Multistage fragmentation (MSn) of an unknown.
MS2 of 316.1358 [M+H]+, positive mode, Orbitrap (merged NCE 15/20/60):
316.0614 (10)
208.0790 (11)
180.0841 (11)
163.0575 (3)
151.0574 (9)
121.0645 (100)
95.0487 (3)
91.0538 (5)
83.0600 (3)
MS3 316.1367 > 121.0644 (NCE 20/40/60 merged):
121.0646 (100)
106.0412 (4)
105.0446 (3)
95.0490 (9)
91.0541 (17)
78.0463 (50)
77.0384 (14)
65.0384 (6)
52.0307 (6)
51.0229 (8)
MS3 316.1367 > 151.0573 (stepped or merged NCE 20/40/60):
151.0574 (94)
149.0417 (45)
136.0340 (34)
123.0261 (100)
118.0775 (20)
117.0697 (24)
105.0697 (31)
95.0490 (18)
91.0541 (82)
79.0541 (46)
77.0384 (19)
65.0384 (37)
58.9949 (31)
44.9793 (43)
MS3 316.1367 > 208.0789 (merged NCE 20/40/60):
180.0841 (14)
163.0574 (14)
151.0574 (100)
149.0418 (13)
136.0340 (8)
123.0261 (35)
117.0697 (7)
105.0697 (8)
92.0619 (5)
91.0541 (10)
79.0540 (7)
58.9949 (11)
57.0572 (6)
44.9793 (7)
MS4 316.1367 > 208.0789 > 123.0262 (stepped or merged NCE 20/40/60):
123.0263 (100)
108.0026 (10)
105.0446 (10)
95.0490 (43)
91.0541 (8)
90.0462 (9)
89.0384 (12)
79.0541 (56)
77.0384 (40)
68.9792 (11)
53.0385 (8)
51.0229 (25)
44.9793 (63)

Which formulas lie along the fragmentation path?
C18H22NO2S+ -(C10H13NOS)-> C8H9O+
C18H22NO2S+ -(C9H11NO2)-> C9H11S+
C18H22NO2S+ -(C7H8O)-> C11H14NOS+ -(C4H7NO)-> C7H7S+
Q: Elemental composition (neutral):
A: C18H21NO2S
Q: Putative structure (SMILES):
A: COc1ccc(CNC(=O)C(C)Sc2ccc(C)cc2)cc1
